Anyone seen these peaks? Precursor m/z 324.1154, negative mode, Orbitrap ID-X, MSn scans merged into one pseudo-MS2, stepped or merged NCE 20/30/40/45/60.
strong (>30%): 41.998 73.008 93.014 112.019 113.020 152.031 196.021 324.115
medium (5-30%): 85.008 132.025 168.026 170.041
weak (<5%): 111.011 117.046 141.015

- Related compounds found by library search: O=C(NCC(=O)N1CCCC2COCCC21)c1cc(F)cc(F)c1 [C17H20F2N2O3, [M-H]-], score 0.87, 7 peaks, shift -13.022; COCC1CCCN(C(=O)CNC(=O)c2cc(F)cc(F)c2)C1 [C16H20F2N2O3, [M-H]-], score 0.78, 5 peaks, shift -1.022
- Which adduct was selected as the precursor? [M-H]-
- Which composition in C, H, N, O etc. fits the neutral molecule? C15H17F2N3O3
- What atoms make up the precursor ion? C15H16F2N3O3-
- Formula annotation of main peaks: 152.031 C8H4F2N-; 113.020 C6H3F2-; 93.014 C6H2F-; 73.008 C6H-; 41.998 CNO-
- Do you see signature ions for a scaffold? 41.998 = cyanate
- What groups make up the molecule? amide; lactam; benzene ring; aryl fluoride
- What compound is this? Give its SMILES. C(NC(=O)c1ccc(F)c(F)c1)C(=O)NC1CCCCNC1=O
